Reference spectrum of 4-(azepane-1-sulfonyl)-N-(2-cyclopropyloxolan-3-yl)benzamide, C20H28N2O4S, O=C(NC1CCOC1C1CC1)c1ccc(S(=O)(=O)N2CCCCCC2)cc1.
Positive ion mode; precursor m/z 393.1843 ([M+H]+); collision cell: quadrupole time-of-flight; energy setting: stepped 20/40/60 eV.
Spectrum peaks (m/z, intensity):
393.1856(100)
375.1749(10)
266.0852(93)
202.1233(74)
111.0811(18)
110.0970(30)
105.0342(42)
77.0393(24)
Collision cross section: 204.7
